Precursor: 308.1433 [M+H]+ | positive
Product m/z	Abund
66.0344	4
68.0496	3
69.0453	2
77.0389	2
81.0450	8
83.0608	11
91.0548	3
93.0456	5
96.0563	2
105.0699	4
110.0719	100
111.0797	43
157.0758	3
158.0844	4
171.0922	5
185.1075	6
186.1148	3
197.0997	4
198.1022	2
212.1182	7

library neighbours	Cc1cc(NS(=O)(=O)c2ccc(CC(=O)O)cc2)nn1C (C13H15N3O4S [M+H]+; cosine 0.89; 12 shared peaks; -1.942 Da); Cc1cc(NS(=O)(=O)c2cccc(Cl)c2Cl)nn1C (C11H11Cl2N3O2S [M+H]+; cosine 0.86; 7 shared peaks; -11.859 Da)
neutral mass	307.1354
formula	C15H21N3O2S
precursor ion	C15H22N3O2S+
diagnostic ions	91.0548 = benzyl/tropylium, 77.0389 = phenyl
smiles	CCc1ccc(S(=O)(=O)Nc2cc(C)n(C)n2)cc1CC
instrument	Bruker timsTOF Pro 2
collision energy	60 eV
ccs	177.9
